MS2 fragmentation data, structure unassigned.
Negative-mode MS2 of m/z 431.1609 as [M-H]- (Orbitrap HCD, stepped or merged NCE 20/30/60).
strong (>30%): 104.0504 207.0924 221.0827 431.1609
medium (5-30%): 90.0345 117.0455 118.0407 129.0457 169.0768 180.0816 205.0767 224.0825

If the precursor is [M-H]-, then M = 431.1609 + 1.0073 = 432.1682 Da.
Entry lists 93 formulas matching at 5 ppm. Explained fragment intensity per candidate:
C20H25ClN6O3 +1.2 ppm, 100%
C19H25N6O4P +1.6 ppm, 100%
C26H20N6O -3.9 ppm, 100%
Result: C26H20N6O (-3.9 ppm, RDBE 20). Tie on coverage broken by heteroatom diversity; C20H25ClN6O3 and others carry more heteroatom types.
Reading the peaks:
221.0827 C13H9N4-, loss of C13H10N2O
169.0768 C11H9N2-, loss of C15H10N4O
129.0457 C8H5N2-, loss of C18H14N4O
117.0455 C7H5N2-, loss of C19H14N4O
Substructure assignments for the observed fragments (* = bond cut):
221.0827 *n1nnc(-c2ccncc2)c1-c1ccccc1
169.0768 *Nc1ccc(-c2ccccc2)cn1
What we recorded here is IWP-O1, with formula C26H20N6O and SMILES O=C(Cn1nnc(-c2ccncc2)c1-c1ccccc1)Nc1ccc(-c2ccccc2)cn1.
